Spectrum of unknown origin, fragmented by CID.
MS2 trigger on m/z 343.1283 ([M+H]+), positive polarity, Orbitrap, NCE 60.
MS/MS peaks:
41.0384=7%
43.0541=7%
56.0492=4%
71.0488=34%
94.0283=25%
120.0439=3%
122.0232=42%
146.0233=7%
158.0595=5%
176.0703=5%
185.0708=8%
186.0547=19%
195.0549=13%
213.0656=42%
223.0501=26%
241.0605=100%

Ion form [M+H]+; neutral M computed as 343.1283 - 1.0073 = 342.1210.
Only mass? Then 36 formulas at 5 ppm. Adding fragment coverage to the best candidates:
C18H18N2O5 -1.6 ppm, 100%
C11H15FN8O4 +2.9 ppm, 100%
C11H18N8O3S -3.6 ppm, 100%
Rather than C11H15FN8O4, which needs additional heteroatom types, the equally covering C18H18N2O5 is selected (-1.6 ppm, RDBE 11).
Going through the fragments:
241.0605 C13H9N2O3+, loss of C5H10O2
223.0501 C13H7N2O2+, loss of C5H12O3
213.0656 C12H9N2O2+, loss of C6H10O3
195.0549 C12H7N2O+, loss of C6H12O4
122.0232 C6H4NO2+, loss of C12H15NO3
94.0283 C5H4NO+, loss of C13H15NO4
71.0488 C4H7O+, loss of C14H12N2O4
Answer: C18H18N2O5, O1CCC(Oc2cc(C(=O)Nc3ccccc3C(=O)OC)ccn2)C1
